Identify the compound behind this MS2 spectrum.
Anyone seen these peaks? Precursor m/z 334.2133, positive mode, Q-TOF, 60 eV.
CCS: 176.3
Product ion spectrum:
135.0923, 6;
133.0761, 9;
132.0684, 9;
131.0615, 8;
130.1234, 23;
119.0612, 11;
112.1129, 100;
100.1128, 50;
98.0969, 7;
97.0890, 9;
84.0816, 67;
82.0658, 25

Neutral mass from [M+H]+: 334.2133 - 1.0073 = 333.2060 Da.
Within 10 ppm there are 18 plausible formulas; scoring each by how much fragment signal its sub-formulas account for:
C18H27N3O3 +2.3 ppm, 100%
C16H24FN7 -5.1 ppm, 93%
C12H28N7O2P +5.4 ppm, 91%
C11H24FN9O2 +7.0 ppm, 91%
Fragment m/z 130.1234 (C7H16NO+) is derivable from C18H27N3O3 only; C16H24FN7 lacks the atoms for it.
The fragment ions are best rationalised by C18H27N3O3 (delta +2.3 ppm, RDBE 7).
The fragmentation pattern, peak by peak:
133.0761 C8H9N2+, loss of C10H19NO3
130.1234 C7H16NO+, loss of C11H12N2O2
119.0612 C7H7N2+, loss of C11H21NO3
112.1129 C7H14N+, loss of C11H14N2O3
100.1128 C6H14N+, loss of C12H14N2O3
84.0816 C5H10N+, loss of C13H18N2O3
82.0658 C5H8N+, loss of C13H20N2O3
ID: N1(C(=O)CN(CC)CC(C)(C)O)c2ccccc2NC(=O)CC1C  FORMULA: C18H27N3O3
